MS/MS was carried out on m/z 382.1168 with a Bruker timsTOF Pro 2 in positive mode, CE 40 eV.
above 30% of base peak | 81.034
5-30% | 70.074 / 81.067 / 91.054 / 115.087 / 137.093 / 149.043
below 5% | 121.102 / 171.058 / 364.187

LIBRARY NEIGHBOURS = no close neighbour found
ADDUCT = [M+Na]+
FORMULA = C21H17N3O3
SMILES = O=C(c1cc(-c2ccncc2)on1)N(Cc1ccccc1)Cc1ccco1
